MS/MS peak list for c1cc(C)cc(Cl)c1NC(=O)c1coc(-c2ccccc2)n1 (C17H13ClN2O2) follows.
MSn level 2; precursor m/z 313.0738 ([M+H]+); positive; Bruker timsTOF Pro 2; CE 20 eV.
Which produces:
116.0504:4 144.0456:3 172.0402:100 190.0511:8 295.0641:6 313.0749:19
